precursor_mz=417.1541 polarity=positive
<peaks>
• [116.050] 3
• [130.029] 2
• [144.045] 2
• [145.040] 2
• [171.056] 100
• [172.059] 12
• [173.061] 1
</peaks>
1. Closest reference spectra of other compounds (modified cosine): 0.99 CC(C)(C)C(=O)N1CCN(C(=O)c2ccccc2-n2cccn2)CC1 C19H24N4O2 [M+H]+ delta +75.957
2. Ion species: [M+H]+
3. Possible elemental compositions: C15H25Cl2F3N6 (-0.4 ppm), C21H19F3N4O2 (+2.0 ppm), C19H25FO9 (-3.5 ppm), C19H18F6N4 (+7.8 ppm), C17H30F2O5S2 (-8.3 ppm); 179 CHNOPSFCl formulas within 10 ppm
4. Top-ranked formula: C21H19F3N4O2
5. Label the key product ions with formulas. 171.056 C10H7N2O+; 116.050 C8H6N+
6. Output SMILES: CN(Cc1ccc(C(=O)NCC(F)(F)F)cc1)C(=O)c1ccccc1-n1cccn1
7. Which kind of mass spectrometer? Bruker timsTOF Pro 2
8. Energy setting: stepped 20/40/60 eV
9. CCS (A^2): 185.5
